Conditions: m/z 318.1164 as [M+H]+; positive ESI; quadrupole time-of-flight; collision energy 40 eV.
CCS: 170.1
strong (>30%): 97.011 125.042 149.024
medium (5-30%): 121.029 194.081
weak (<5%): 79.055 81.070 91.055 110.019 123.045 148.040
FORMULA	C17H19NO3S
SMILES	c1(CC(C)N(CC)C(=O)c2cccc(C(=O)O)c2)ccsc1
